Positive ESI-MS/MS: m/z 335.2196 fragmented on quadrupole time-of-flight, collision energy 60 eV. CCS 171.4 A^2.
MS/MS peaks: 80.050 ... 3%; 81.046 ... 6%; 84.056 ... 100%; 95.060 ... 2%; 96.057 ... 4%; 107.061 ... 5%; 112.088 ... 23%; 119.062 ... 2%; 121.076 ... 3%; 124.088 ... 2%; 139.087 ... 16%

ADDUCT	[M+H]+
FORMULA	C16H26N6O2
SMILES	C1COC(c2cnn(CCOC)c2)C1NCc1c(C)nnn1CC
